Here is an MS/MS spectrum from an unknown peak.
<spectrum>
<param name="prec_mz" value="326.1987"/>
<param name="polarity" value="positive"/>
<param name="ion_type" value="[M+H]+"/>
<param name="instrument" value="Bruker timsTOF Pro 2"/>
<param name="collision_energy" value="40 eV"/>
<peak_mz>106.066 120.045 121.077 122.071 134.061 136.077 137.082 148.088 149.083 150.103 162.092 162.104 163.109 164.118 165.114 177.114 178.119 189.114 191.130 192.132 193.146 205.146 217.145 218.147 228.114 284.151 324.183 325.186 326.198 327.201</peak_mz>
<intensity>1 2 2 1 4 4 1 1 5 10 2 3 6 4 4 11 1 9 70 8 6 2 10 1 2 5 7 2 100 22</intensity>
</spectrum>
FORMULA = C18H23N5O
SMILES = Oc1ccc(N2CCN(c3cc(N4CCCC4)ncn3)CC2)cc1
